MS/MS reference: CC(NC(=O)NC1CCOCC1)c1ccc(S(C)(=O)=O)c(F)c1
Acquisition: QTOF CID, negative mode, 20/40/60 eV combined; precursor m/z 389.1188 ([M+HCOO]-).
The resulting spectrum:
Major: 173.0079	343.1138
Moderate: 153.0013	389.1189
Minor: 216.0501
